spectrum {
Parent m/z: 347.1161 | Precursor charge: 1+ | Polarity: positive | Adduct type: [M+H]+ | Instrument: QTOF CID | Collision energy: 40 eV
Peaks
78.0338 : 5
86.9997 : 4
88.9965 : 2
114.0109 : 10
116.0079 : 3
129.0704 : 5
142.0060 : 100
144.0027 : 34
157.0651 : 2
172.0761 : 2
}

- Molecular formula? C18H19ClN2O3
- Enter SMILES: COC(=O)C1CN(C(=O)c2cc(Cl)cn2C)CC1c1ccccc1
